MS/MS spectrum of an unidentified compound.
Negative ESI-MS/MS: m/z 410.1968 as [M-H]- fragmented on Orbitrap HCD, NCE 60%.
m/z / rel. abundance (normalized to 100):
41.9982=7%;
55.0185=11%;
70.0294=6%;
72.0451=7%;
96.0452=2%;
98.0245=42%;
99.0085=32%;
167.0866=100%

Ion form [M-H]-; neutral M computed as 410.1968 + 1.0073 = 411.2041.
Accurate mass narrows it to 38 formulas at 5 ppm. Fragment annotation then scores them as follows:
C19H30ClN5O3 +0.9 ppm, 100%
C24H29NO5 -1.2 ppm, 100%
C18H30N5O4P +1.3 ppm, 100%
Parsimony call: C24H29NO5 (-1.2 ppm, RDBE 11) beats C19H30ClN5O3, which covers the fragments equally but needs more heteroatom kinds.
Interpreting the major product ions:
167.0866 C13H11-, loss of C11H17NO5
99.0085 C4H3O3-, loss of C20H25NO2
98.0245 C4H4NO2-, loss of C20H24O3
72.0451 C3H6NO-, loss of C21H22O4
70.0294 C3H4NO-, loss of C21H24O4
55.0185 C3H3O-, loss of C21H25NO4
41.9982 CNO-, loss of C23H28O4; cyanate
What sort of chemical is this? Biphenyls and derivatives
The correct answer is Sacubitril, C24H29NO5, SMILES CCOC(=O)C(C)CC(Cc1ccc(-c2ccccc2)cc1)NC(=O)CCC(=O)O.
